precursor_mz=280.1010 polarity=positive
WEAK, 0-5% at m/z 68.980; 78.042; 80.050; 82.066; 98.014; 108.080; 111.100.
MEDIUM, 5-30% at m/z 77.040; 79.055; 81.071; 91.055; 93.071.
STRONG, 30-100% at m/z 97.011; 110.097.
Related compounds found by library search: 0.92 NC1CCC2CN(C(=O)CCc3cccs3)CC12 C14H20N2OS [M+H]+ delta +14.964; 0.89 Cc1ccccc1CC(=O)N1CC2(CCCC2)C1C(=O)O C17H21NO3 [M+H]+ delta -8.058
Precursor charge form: [M+H]+
neutral_monoisotopic_mass: 279.0929
Possible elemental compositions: C14H17NO3S (+2.9 ppm), C10H16F2N3O2P (-3.9 ppm), C15H10FN5 (+6.1 ppm), C7H14FN7O2S (+8.4 ppm); 24 CHNOPSFCl formulas within 10 ppm
What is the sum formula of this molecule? C14H17NO3S
What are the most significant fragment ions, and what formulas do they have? 110.097 C7H12N+; 97.011 C5H5S+; 81.071 C6H9+
Calc. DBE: 7
Which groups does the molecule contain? carboxylic acid, amide, pyrrolidine, thiophene
Annotation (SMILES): O=C(Cc1ccsc1)N1CC2CCCC2(C(=O)O)C1
Which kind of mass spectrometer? Bruker timsTOF Pro 2
Collision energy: 60 eV
CCS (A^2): 162.9
